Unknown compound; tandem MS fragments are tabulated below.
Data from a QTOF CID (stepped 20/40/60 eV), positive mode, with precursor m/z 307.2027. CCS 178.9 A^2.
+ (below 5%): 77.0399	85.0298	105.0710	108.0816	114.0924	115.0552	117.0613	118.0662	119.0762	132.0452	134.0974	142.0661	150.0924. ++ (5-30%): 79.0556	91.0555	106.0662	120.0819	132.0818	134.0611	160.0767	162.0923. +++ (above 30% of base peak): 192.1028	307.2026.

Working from [M+H]+: M = 307.2027 - 1.0073 = 306.1954 Da.
15 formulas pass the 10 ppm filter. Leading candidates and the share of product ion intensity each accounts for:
C17H26N2O3 +3.5 ppm, 89%
C15H23FN6 -4.6 ppm, 45%
C10H23FN8O2 +8.6 ppm, 26%
The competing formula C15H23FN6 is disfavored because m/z 192.1028, explained by C17H26N2O3 as C11H14NO2+, is not a subformula ion of it.
Fragment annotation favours C17H26N2O3, with a +3.5 ppm error and RDBE of 6.
Given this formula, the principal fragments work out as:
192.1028 C11H14NO2+, loss of C6H13NO
162.0923 C10H12NO+, loss of C7H15NO2
160.0767 C10H10NO+, loss of C7H17NO2
134.0611 C8H8NO+, loss of C9H19NO2
132.0818 C9H10N+, loss of C8H17NO3
120.0819 C8H10N+, loss of C9H17NO3
106.0662 C7H8N+, loss of C10H19NO3
91.0555 C7H7+, loss of C10H20N2O3; benzyl/tropylium
79.0556 C6H7+, loss of C11H20N2O3
Our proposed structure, COCCC(=O)Nc1cccc(CN2CC(C)OC(C)C2)c1, matches the formula C17H26N2O3.
